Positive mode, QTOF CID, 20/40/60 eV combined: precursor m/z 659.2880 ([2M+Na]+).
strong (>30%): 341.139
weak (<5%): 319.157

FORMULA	C16H19FN4O2
PRECURSOR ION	C32H38F2N8NaO4+
